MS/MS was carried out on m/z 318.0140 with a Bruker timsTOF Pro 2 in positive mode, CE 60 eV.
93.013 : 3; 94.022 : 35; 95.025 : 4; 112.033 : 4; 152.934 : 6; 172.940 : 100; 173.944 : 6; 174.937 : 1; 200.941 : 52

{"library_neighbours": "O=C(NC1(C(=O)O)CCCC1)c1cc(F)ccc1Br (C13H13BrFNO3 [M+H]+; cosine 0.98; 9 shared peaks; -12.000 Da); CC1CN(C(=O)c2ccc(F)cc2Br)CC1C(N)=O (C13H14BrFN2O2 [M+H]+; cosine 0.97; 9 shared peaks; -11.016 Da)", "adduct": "[M+H]+", "neutral_mass": "317.0063", "formula": "C12H13BrFNO3", "precursor_ion": "C12H14BrFNO3+", "fragments": "172.940 C6H3BrF+; 94.022 C6H3F+; 93.013 C6H2F+", "smiles": "CC(C)C(NC(=O)c1cc(F)ccc1Br)C(=O)O"}
